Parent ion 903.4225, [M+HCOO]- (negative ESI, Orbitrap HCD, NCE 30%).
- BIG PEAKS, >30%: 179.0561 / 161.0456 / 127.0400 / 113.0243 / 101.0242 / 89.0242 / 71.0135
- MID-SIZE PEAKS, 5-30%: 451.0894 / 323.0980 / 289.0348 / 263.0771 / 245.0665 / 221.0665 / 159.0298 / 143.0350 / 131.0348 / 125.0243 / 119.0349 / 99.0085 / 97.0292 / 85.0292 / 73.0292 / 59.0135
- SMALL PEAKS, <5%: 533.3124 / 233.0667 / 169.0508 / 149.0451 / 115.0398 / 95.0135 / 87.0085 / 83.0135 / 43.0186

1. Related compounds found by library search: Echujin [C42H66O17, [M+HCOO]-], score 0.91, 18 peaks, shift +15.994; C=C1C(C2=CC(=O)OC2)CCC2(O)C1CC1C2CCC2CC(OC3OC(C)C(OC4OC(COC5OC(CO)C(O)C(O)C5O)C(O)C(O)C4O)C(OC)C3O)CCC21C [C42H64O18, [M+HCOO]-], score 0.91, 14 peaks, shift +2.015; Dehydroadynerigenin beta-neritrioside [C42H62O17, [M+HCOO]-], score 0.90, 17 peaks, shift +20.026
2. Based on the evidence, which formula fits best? C42H66O18
3. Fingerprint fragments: 113.0243 = hexuronic-acid or hexose ring fragment; 59.0135 = acetate or sugar cross-ring ion
4. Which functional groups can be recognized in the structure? lactone; alcohol; methoxy; glycoside; steroid-type tetracycle
5. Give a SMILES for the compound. COC1CC(OC2CCC3(C)C(CCC4C3CCC3(C)C(C5=CC(=O)OC5)C(O)CC43O)C2)OC(C)C1OC1OC(COC2OC(CO)C(O)C(O)C2O)C(O)C(O)C1O
